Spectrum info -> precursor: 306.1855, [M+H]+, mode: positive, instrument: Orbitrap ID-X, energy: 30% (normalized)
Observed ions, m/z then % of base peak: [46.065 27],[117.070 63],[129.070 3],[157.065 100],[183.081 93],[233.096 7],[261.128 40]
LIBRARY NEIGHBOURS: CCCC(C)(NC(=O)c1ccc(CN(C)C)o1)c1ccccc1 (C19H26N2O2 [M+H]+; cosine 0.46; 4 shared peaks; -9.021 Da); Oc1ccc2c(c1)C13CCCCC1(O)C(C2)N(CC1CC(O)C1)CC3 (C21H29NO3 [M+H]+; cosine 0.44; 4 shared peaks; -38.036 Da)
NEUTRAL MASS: 305.1780
FORMULA: C21H23NO
FRAGMENTS: 261.128 C19H17O+; 183.081 C13H11O+; 157.065 C11H9O+; 117.070 C9H9+; 46.065 C2H8N+
CLASS: Benzenoids / Naphthalenes
SMILES: CN(C)C(CCOc1cccc2ccccc12)c1ccccc1
NAME: Dapoxetine
